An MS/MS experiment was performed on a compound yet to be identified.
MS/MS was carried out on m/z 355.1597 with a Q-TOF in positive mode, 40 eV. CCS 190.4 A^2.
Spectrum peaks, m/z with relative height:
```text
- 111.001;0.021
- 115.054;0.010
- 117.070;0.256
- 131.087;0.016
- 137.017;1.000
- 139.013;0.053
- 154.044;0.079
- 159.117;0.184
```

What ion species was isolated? [M+H]+. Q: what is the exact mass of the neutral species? 354.1514. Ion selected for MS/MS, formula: C19H23N4OS+. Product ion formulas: 159.117 C12H15+; 137.017 C6H5N2S+; 117.070 C9H9+. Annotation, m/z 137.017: C6H5N2S+. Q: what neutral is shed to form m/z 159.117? C7H8N4OS. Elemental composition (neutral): C19H22N4OS. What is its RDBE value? 11. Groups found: urea; benzene ring; imidazole; thiazole. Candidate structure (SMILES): CC1(C)CCC(NC(=O)NCc2cn3ccsc3n2)c2ccccc21. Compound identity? 1-(4,4-dimethyl-1,2,3,4-tetrahydronaphthalen-1-yl)-3-({imidazo[2,1-b][1,3]thiazol-6-yl}methyl)urea.
